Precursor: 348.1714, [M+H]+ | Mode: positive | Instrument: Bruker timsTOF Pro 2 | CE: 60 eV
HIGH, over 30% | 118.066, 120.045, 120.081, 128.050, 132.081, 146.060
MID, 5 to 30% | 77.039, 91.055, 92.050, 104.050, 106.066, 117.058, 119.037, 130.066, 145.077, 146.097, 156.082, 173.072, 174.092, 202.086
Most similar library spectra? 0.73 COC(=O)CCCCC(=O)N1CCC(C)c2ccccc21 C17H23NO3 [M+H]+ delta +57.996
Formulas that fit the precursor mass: C21H21N3O2 (+2.2 ppm), C10H23F2N5O6 (+7.2 ppm), C15H26ClN3O4 (+8.5 ppm), C11H25N9S2 (-9.5 ppm); 52 CHNOPSFCl formulas within 10 ppm
Determine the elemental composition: C21H21N3O2
Precursor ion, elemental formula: C21H22N3O2+
Which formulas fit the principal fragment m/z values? 146.060 C9H8NO+, 132.081 C9H10N+, 128.050 C9H6N+
Identify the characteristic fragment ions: 77.039 = phenyl
Degree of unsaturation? 13
Structural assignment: N#CCCN(C(=O)CCC(=O)N1CCc2ccccc21)c1ccccc1
